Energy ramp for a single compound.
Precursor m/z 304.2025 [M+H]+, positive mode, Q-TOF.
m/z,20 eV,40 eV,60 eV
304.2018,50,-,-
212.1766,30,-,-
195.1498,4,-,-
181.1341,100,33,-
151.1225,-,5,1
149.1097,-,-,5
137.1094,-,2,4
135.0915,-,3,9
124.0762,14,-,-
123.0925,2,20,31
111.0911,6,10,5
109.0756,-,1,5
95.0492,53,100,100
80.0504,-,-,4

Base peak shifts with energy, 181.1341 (C10H17N2O+) first, then 95.0492 (C6H7O+) at the top of the ramp.
Assign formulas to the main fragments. 181.1341 C10H17N2O+, 124.0762 C7H10NO+, 123.0925 C7H11N2+, 95.0492 C6H7O+. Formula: C17H25N3O2. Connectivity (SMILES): Cc1nn(C)c(C)c1C1OCCC1CNCc1ccoc1C.
